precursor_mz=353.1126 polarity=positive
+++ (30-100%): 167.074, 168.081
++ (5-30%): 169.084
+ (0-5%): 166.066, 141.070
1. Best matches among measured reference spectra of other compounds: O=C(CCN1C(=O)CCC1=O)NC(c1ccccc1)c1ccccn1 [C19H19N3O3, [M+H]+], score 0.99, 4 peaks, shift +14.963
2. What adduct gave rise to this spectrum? [M+H]+
3. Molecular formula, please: C20H17FN2OS
4. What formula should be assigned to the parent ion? C20H18FN2OS+
5. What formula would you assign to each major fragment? 168.081 C12H10N+
6. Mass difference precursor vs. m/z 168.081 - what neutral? C8H8FNOS
7. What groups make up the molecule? amide, thioether, benzene ring, pyridine, aryl fluoride
8. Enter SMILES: c1ccc(C(NC(=O)CSc2ccc(F)cc2)c2ccccn2)cc1
9. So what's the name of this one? 2-[(4-fluorophenyl)sulfanyl]-N-[phenyl(pyridin-2-yl)methyl]acetamide
10. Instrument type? Bruker timsTOF Pro 2
11. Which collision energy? 60 eV
12. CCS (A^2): 178.1
